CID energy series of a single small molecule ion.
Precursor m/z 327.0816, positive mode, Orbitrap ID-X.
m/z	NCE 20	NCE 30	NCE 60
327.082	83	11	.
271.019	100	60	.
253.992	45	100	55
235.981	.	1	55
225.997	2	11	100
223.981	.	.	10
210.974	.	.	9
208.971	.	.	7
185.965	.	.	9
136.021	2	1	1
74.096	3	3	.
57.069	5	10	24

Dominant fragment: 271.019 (C9H12BrN4O+) at low energy, 225.997 (C8H9BrN3+) at high energy.
- Adduct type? [M+H]+
- Assign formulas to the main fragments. 271.019 C9H12BrN4O+, 253.992 C9H9BrN3O+, 235.981 C9H7BrN3+, 225.997 C8H9BrN3+, 57.069 C4H9+
- From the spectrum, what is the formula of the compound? C13H19BrN4O
- Inferred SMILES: CC(C)(C)NC(=O)C1CCN(c2ncc(Br)cn2)C1
